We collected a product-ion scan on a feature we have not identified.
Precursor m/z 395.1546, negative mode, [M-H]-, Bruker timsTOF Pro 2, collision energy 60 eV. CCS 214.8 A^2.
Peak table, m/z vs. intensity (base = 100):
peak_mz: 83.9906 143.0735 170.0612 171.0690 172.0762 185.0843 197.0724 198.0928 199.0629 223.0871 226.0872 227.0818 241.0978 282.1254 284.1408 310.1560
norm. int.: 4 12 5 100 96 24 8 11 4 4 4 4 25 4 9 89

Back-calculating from [M-H]-, 395.1546 + 1.0073 yields a neutral mass of 396.1619 Da.
Accurate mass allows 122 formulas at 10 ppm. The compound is C21H24N4O2S (-0.3 ppm, 12 rings plus double bonds).
Interpreting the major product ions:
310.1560 C18H20N3O2-, loss of C3H3NS
284.1408 C16H18N3O2-, loss of C5H5NS
241.0978 C14H13N2O2-, loss of C7H10N2S
227.0818 C13H11N2O2-, loss of C8H12N2S
223.0871 C14H11N2O-, loss of C7H12N2OS
197.0724 C12H9N2O-, loss of C9H14N2OS
172.0762 C11H10NO-, loss of C10H13N3OS
170.0612 C11H8NO-, loss of C10H15N3OS
143.0735 C10H9N-, loss of C11H14N3O2S
Suggested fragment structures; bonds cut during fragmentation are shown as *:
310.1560 *C(C)N1CCN(C(=O)c2cnc3c(C)cc(C)cc3c2O)CC1
284.1408 *N1CCN(C(=O)c2cnc3c(C)cc(C)cc3c2O)CC1
172.0762 *c1cnc2c(C)cc(C)cc2c1O
170.0612 *c1cnc2c(C)cc(C)cc2c1O
Confirmed: Cc1cc(C)c2ncc(C(=O)N3CCN(C(C)c4nccs4)CC3)c(O)c2c1 (C21H24N4O2S).
